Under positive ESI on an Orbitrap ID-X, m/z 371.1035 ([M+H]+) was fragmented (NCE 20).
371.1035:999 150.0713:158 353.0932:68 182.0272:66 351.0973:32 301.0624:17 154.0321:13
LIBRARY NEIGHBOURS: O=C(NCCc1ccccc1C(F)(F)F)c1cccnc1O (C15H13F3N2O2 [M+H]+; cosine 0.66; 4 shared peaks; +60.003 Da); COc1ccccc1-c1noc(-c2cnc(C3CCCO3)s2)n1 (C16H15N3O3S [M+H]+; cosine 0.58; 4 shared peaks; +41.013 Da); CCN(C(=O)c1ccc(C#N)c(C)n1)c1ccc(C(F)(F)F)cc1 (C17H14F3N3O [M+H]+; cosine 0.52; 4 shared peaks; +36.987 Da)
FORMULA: C17H17F3N2O2S
FRAGMENTS: 353.0932 C17H16F3N2OS+; 182.0272 C8H8NO2S+; 150.0713 C9H9FN+
NEUTRAL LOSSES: H2O (water) to 353.0932
GROUPS: amide, benzene ring, thiazole, trifluoromethyl
SMILES: CN(Cc1ccccc1C(F)(F)F)C(=O)c1cnc(C2CCCO2)s1
